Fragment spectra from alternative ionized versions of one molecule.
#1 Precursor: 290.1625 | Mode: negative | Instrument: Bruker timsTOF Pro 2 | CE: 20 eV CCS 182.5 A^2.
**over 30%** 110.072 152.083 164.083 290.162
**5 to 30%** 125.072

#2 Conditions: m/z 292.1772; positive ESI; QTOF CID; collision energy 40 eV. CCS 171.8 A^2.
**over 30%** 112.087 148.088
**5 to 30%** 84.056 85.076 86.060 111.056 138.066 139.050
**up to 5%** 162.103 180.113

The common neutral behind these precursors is 291.1698 from 290.1625 as [M-H]-, 291.1699 from 292.1772 as [M+H]+.
FORMULA	C14H21N5O2
FRAGMENTS	from the [M-H]- precursor, 164.083 C8H10N3O-, 152.083 C7H10N3O-, 125.072 C6H9N2O-, 110.072 C5H8N3-
NAME	N-(3-ethyl-1H-pyrazol-5-yl)-4-(3-propyl-1,2,4-oxadiazol-5-yl)butanamide
SMILES	N(C(=O)CCCc1nc(CCC)no1)c1cc(CC)n[nH]1
